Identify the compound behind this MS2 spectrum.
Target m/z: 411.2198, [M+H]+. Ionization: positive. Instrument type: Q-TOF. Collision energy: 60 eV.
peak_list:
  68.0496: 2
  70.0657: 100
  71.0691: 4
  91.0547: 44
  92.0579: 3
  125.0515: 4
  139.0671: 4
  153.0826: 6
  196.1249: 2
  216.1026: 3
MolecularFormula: C23H27FN4O2. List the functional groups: amide; aniline nitrogen; benzene ring; pyridine; pyrrolidine; aryl fluoride. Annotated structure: O=C(C1CCCN1C(=O)Cc1ccccc1)N1CCCN(c2ncccc2F)CC1. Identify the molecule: 1-{2-[4-(3-fluoropyridin-2-yl)-1,4-diazepane-1-carbonyl]pyrrolidin-1-yl}-2-phenylethan-1-one.
